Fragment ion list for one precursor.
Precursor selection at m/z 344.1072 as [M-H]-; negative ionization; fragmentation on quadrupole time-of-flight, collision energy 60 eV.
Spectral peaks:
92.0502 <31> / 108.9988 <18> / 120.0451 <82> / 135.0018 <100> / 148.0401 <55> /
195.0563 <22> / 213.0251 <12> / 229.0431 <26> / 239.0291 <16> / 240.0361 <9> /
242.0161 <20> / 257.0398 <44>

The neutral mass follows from [M-H]- as 344.1072 + 1.0073 = 345.1145 Da.
Tolerance 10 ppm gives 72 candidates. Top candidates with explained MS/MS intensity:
C17H19N3O3S -0.7 ppm, 100%
C11H20N7O2PS +2.3 ppm, 100%
C10H16FN9O2S +3.8 ppm, 100%
Fragment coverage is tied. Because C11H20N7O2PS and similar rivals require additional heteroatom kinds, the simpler C17H19N3O3S is chosen (-0.7 ppm; RDBE 10).
Diagnostic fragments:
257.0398 C13H9N2O2S-, loss of C4H9NO
239.0291 C13H7N2OS-, loss of C4H11NO2
229.0431 C12H9N2OS-, loss of C5H9NO2
195.0563 C12H7N2O-, loss of C5H11NO2S
148.0401 C8H6NO2-, loss of C9H12N2OS
135.0018 C6H3N2S-, loss of C11H15NO3
120.0451 C7H6NO-, loss of C10H12N2O2S
108.9988 C5H3NS-, loss of C12H15N2O3
92.0502 C6H6N-, loss of C11H12N2O3S
Substructures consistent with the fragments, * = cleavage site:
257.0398 *Oc1ccc(NC(=O)c2ccc(S*)nc2)c(C)c1
239.0291 *Sc1ccc(C(=O)Nc2ccc(*)cc2C)cn1
120.0451 *Nc1ccc(O*)cc1C
108.9988 *Sc1ccc(*)cn1
In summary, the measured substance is CCSc1ccc(C(=O)Nc2ccc(OCC(N)=O)cc2C)cn1, of composition C17H19N3O3S.
